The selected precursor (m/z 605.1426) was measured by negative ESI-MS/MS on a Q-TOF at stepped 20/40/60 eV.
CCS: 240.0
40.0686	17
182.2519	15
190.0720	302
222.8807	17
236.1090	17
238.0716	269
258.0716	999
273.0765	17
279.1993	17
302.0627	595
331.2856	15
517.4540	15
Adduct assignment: [2M-H]-
Neutral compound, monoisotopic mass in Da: 303.0741
Formula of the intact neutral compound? C13H15F2NO3S
Write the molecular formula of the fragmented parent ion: C26H29F4N2O6S2-
Substructures: carboxylic acid, amide, thiophene
Annotated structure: C=CCC(C)(NC(=O)c1cc(C)c(C(=O)O)s1)C(F)F
Compound: 5-[(1,1-difluoro-2-methylpent-4-en-2-yl)carbamoyl]-3-methylthiophene-2-carboxylic acid
